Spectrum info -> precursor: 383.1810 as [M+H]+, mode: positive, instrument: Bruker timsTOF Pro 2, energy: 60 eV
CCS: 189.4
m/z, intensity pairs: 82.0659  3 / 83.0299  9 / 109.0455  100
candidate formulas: C19H27FN2O3S (+2.8 ppm), C17H29F2O5P (+4.3 ppm), C13H27ClF4N4O2 (-5.6 ppm), C17H27ClN6S (+8.1 ppm); 86 CHNOPSFCl formulas within 10 ppm
formula: C19H27FN2O3S
rdbe: 7
smiles: O=C(CS(=O)(=O)C1CCCC1)NC1CCN(Cc2ccc(F)cc2)CC1
